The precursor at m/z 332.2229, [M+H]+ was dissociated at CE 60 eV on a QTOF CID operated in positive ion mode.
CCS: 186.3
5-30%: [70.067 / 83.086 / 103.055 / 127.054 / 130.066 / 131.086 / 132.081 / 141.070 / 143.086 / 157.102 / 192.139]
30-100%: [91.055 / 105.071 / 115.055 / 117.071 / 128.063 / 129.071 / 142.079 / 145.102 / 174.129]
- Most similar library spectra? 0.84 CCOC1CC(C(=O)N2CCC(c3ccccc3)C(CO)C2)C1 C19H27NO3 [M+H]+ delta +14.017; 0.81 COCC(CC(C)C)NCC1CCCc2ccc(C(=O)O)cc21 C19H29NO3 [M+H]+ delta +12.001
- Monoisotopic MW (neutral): 331.2147
- Candidate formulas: C17H30FNO4 (-0.8 ppm), C20H29NO3 (+2.7 ppm), C14H30N5O2P (+5.8 ppm), C13H26FN7O2 (+7.3 ppm); 12 CHNOPSFCl formulas within 10 ppm
- What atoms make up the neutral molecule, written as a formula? C20H29NO3
- Which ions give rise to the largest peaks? 129.071 C10H9+; 117.071 C9H9+; 91.055 C7H7+
- Any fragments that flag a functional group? 91.055 = benzyl/tropylium
- SMILES: O=C(COC1CCCCC1)N1CCC(c2ccccc2)C(CO)C1
- What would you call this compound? 2-(cyclohexyloxy)-1-[(3R,4R)-3-(hydroxymethyl)-4-phenylpiperidin-1-yl]ethan-1-one
